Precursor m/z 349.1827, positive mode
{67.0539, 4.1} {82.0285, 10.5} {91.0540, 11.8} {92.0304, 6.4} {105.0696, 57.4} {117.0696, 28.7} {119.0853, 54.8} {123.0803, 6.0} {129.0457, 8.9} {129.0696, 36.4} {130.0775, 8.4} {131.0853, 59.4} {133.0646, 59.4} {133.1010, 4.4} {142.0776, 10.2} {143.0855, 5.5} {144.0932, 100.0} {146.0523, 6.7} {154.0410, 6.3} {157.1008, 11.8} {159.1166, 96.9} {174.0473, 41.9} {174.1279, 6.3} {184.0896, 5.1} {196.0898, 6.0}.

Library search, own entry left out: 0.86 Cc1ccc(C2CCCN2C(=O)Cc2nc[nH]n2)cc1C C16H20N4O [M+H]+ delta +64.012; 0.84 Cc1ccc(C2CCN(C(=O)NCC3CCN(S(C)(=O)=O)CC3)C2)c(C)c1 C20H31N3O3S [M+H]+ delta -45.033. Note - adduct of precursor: [M+H]+. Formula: C18H22F2N4O. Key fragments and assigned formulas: 159.1166 C12H15+, 131.0853 C10H11+, 105.0696 C8H9+. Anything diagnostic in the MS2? 91.0540 = benzyl/tropylium. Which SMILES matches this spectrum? Cc1cc(C)cc(C2CCN(C(=O)Nc3cnn(CC(F)F)c3)C2)c1. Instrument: Orbitrap ID-X. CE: 60% (normalized).
